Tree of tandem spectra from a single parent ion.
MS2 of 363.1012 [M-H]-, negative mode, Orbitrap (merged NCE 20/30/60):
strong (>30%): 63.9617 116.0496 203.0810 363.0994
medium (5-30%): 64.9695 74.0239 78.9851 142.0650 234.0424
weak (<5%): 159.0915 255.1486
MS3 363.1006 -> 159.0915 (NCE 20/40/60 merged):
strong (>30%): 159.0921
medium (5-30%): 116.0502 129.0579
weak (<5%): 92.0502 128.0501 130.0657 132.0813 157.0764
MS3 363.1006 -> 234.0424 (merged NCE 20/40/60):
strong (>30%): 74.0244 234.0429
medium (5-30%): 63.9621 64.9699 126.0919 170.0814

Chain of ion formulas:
C17H19N2O5S- -(C7H8O5S)-> C10H11N2-
formula: C17H20N2O5S
smiles: O=C(CC1CCS(=O)(=O)C1)NC(Cc1c[nH]c2ccccc12)C(=O)O
